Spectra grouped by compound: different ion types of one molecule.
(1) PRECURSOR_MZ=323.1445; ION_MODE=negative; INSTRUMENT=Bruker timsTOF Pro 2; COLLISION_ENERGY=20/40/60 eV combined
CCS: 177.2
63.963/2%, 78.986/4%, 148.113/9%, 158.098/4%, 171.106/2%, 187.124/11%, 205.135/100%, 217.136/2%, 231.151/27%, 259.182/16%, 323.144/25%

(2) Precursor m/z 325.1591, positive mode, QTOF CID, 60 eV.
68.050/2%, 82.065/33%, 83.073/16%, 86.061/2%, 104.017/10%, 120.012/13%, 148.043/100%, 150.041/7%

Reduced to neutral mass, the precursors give 324.1518 from 323.1445 as [M-H]-; 324.1518 from 325.1591 as [M+H]+.
{"formula": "C16H24N2O3S", "fragments": "from the [M+H]+ precursor, 148.043 C5H10NO2S+; 120.012 C3H6NO2S+; 104.017 C3H6NOS+; 83.073 C5H9N+; 82.065 C5H8N+", "smiles": "CCc1cccc(CC)c1NC(=O)CN1CCS(=O)(=O)CC1", "name": "N-(2,6-diethylphenyl)-2-(1,1-dioxo-1lambda6-thiomorpholin-4-yl)acetamide"}
